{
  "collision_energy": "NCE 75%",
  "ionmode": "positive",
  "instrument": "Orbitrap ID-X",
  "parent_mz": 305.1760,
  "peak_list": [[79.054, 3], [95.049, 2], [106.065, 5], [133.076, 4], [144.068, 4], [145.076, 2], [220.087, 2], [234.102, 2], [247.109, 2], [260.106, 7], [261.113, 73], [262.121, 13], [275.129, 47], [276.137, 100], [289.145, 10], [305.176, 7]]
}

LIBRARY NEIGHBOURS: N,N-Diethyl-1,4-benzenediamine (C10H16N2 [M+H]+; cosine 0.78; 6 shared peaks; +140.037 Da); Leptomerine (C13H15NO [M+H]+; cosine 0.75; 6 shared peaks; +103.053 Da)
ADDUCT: [M+H]+
FORMULA: C19H20N4
FRAGMENTS: 289.145 C18H17N4+, 276.137 C17H16N4+, 275.129 C17H15N4+, 262.121 C16H14N4+, 261.113 C16H13N4+, 260.106 C16H12N4+, 144.068 C9H8N2+, 133.076 C8H9N2+
SMILES: CCCc1nc2c(C)cc(-c3nc4ccccc4n3C)cc2[nH]1
